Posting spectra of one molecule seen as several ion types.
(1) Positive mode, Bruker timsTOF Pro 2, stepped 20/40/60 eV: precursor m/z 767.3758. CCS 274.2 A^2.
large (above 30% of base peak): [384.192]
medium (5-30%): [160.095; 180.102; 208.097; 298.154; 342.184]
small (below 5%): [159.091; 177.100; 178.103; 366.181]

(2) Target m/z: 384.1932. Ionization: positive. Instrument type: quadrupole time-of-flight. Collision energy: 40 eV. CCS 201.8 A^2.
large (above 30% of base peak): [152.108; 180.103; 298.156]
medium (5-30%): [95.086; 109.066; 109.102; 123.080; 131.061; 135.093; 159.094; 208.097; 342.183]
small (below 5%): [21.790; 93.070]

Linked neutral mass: 383.1843 from 767.3758 as [2M+H]+, 383.1859 from 384.1932 as [M+H]+
{"formula": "C21H25N3O4", "fragments": "from the [2M+H]+ precursor, 384.192 C21H26N3O4+; 366.181 C21H24N3O3+; 298.154 C17H20N3O2+; 208.097 C11H14NO3+; 180.102 C10H14NO2+", "smiles": "CC1CC(=O)Nc2ccccc2N1C(=O)CN1C(=O)CC2(CCCCC2)C1=O", "name": "2-[2-(2-methyl-4-oxo-2,3,4,5-tetrahydro-1H-1,5-benzodiazepin-1-yl)-2-oxoethyl]-2-azaspiro[4.5]decane-1,3-dione"}
